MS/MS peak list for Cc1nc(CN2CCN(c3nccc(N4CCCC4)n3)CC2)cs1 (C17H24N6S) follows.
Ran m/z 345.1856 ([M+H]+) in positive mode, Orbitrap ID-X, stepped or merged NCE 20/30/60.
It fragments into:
70.9946 4
84.0804 4 C5H10N+
112.0212 11 C5H6NS+
112.0755 10
191.1289 100 C10H15N4+
217.1447 12 C12H17N4+
345.1853 67 C17H25N6S+
